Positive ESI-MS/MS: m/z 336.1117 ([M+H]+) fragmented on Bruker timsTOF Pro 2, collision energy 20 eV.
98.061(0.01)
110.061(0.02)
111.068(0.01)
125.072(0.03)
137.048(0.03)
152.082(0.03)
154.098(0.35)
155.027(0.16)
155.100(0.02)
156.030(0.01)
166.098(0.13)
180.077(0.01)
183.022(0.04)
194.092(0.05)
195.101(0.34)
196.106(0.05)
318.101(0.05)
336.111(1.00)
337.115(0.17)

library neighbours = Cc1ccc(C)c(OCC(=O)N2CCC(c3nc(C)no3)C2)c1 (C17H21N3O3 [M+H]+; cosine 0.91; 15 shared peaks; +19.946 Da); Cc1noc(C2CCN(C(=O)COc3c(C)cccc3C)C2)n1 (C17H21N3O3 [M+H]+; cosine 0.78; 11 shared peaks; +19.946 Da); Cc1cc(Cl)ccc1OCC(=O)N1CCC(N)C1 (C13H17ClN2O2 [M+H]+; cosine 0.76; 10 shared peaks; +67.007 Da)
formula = C16H18ClN3O3
fragments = 318.101 C16H17ClN3O2+, 194.092 C9H12N3O2+, 166.098 C8H12N3O+, 155.027 C8H8ClO+, 154.098 C7H12N3O+
rdbe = 9
smiles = Cc1noc(C2CCN(C(=O)COc3ccc(Cl)cc3C)C2)n1
name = 2-(4-chloro-2-methylphenoxy)-1-[3-(3-methyl-1,2,4-oxadiazol-5-yl)pyrrolidin-1-yl]ethan-1-one
